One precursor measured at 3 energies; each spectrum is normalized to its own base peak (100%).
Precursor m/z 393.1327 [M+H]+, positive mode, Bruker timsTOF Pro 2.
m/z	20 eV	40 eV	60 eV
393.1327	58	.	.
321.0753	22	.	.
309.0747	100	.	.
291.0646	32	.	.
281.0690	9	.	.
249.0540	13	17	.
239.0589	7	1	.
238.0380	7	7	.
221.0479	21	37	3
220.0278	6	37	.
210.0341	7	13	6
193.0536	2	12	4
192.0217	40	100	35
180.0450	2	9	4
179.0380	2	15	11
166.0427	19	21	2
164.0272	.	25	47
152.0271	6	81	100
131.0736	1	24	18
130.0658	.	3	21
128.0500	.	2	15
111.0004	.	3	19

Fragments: 321.0753 C14H14ClN4O3+; 309.0747 C13H14ClN4O3+; 291.0646 C13H12ClN4O2+; 249.0540 C11H10ClN4O+; 220.0278 C10H7ClN3O+; 111.0004 C6H4Cl+
Formula: C18H21ClN4O4
Smiles: Cc1c(C(=O)N(CCC(=O)O)C2CCOCC2)nnn1-c1ccccc1Cl
